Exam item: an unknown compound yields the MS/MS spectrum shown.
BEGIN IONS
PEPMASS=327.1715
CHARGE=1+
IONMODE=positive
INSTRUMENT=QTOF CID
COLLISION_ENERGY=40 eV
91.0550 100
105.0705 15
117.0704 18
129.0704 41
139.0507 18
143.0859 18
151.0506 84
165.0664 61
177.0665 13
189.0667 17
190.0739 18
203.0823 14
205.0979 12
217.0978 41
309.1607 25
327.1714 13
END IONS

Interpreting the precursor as [M+H]+ gives M = 327.1715 - 1.0073, i.e. 326.1642 Da.
Within 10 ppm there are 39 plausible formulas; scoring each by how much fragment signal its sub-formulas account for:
C12H22N8OS +1.5 ppm, 96%
C19H22N2O3 +3.6 ppm, 100%
C13H23N6O2P +6.8 ppm, 100%
C12H19FN8O2 +8.3 ppm, 100%
Equal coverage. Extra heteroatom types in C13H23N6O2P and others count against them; C19H22N2O3 stands (+3.6 ppm, RDBE 10).
MS2 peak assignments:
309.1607 C19H21N2O2+, loss of water (H2O)
217.0978 C12H13N2O2+, loss of C7H10O
165.0664 C8H9N2O2+, loss of C11H14O
151.0506 C7H7N2O2+, loss of C12H16O
139.0507 C6H7N2O2+, loss of C13H16O
129.0704 C10H9+, loss of C9H14N2O3
91.0550 C7H7+, loss of C12H16N2O3; benzyl/tropylium
Fragments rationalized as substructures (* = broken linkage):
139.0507 *N(*)c1ccc(C(=O)O)cn1
91.0550 *Cc1ccccc1
Assigned: 6-[3-benzyl-3-(hydroxymethyl)piperidin-1-yl]pyridine-3-carboxylic acid / C19H22N2O3 / O=C(O)c1ccc(N2CCCC(CO)(Cc3ccccc3)C2)nc1
